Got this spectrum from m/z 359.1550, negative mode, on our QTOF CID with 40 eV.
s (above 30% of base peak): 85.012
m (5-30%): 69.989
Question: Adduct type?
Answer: [M-H]-
Question: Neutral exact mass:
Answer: 360.1620
Question: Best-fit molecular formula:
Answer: C18H24N4O2S
Question: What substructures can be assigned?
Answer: amide; methoxy; tertiary amine; benzene ring; pyrrolidine
Question: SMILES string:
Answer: CCc1nnsc1C(=O)NCC(c1ccc(OC)cc1)N1CCCC1
Question: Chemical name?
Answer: 4-ethyl-N-[2-(4-methoxyphenyl)-2-(pyrrolidin-1-yl)ethyl]-1,2,3-thiadiazole-5-carboxamide
